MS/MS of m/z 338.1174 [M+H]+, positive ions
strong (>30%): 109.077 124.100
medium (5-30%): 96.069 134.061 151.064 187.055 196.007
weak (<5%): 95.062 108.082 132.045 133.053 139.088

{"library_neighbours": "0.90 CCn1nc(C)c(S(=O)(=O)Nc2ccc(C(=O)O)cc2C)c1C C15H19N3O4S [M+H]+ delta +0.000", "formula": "C15H19N3O4S", "precursor_ion": "C15H20N3O4S+", "fragments": "151.064 C8H9NO2+, 134.061 C8H8NO+, 124.100 C7H12N2+, 109.077 C6H9N2+, 96.069 C5H8N2+", "smiles": "CCn1nc(C)c(S(=O)(=O)Nc2ccc(C(=O)O)c(C)c2)c1C", "instrument": "Bruker timsTOF Pro 2", "collision_energy": "40 eV", "ccs": "178.3"}
